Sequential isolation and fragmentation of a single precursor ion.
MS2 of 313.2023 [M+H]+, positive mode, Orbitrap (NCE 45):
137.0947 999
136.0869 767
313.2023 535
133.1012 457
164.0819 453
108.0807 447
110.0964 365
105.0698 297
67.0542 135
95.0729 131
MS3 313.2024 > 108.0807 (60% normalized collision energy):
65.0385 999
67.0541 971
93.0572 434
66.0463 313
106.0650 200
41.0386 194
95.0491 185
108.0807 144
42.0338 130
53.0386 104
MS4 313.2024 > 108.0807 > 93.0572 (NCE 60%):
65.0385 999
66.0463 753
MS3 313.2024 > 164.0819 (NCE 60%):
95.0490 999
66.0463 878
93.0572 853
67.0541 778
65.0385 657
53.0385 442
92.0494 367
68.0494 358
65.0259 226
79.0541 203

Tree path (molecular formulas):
C18H25N4O+ -(C11H15N3O)-> C7H10N+ -(CH3)-> C6H7N+
C18H25N4O+ -(C10H15N)-> C8H10N3O+
Q: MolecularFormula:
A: C18H24N4O
Q: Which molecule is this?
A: N-[2-(4-ethylphenyl)ethyl]-1-methyl-4,5,6,7-tetrahydro-1H-1,2,3-benzotriazole-7-carboxamide
Q: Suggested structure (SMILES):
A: CCc1ccc(CCNC(=O)C2CCCc3nnn(C)c32)cc1
